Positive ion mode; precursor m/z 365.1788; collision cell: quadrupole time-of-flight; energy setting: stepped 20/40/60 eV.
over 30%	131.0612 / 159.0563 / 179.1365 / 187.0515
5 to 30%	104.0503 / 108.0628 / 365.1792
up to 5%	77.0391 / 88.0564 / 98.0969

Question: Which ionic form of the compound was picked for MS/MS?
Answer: [M+H]+
Question: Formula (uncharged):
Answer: C18H22F2N4O2
Question: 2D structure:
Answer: CCC1CN(C(=O)Cn2c(=O)cnc3ccccc32)CCN1CC(F)F
